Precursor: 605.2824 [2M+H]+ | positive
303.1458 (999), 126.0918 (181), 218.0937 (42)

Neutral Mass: 302.1379
Formula: C15H18N4O3
Smiles: N#Cc1cn(C2CC2)c(=O)n(CCCN2CCCC2=O)c1=O
Instrument: Bruker timsTOF Pro 2
Collision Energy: 40 eV
Ccs: 232.2
